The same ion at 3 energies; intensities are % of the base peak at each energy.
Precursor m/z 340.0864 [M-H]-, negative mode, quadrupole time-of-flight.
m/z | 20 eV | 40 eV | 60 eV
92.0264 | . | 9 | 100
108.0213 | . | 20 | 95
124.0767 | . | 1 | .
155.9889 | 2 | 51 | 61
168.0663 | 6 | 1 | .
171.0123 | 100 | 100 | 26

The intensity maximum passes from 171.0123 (C7H7O3S-) at low energy to 92.0264 (C6H4O-) at high energy.
Which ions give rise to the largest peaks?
171.0123 C7H7O3S-; 155.9889 C6H4O3S-; 108.0213 C6H4O2-; 92.0264 C6H4O-
Best-fit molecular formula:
C15H19NO6S
Can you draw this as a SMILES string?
CS(=O)(=O)c1ccc(OCCC(=O)N2CCC(C(=O)O)C2)cc1
